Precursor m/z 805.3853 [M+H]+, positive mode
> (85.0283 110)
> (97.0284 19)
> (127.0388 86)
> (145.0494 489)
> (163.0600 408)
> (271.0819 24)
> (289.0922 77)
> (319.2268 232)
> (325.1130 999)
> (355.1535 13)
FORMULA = C38H60O18
PRECURSOR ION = C38H61O18+
NAME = Rebaudioside B
SMILES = C=C1CC23CCC4C(C)(C(=O)O)CCCC4(C)C2CCC1(OC1OC(CO)C(O)C(OC2OC(CO)C(O)C(O)C2O)C1OC1OC(CO)C(O)C(O)C1O)C3
MAIN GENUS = Stevia
INSTRUMENT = Orbitrap ID-X
COLLISION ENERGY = NCE 15%
